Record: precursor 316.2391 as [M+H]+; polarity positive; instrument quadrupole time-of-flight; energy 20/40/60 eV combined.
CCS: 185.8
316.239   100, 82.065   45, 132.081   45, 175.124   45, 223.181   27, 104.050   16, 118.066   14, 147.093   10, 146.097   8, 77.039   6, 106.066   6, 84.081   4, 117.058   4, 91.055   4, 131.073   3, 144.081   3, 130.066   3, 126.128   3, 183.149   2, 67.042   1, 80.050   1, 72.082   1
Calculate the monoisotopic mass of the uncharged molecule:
315.2311
Deduce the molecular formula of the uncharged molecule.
C19H29N3O
Elemental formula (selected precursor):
C19H30N3O+
Diagnostic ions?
77.039 = phenyl
Detected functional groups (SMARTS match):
amide; tertiary amine; aniline nitrogen; benzene ring; pyrrolidine
Translate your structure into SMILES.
c1ccccc1NC1CCN(CC(=O)NCC2CCCCC2)C1
Identify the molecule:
N-(cyclohexylmethyl)-2-[3-(phenylamino)pyrrolidin-1-yl]acetamide
